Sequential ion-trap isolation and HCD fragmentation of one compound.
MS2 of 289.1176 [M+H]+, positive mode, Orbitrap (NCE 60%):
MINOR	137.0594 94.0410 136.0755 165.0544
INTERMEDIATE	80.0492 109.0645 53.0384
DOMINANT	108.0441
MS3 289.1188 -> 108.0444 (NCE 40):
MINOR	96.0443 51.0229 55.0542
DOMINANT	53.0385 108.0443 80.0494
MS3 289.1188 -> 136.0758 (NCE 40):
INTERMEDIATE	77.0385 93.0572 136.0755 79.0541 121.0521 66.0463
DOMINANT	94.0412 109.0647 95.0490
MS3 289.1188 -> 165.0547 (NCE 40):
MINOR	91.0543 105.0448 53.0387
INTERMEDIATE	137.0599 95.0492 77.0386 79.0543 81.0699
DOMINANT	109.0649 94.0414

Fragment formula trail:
C15H17N2O4+ -(C9H11NO3)-> C6H6NO+
C15H17N2O4+ -(C7H7NO3)-> C8H10NO+
C15H17N2O4+ -(C6H8N2O)-> C9H9O3+
formula	C15H16N2O4
smiles	COc1ccc(C(NC(=O)c2c[nH]cc2C)C(=O)O)cc1
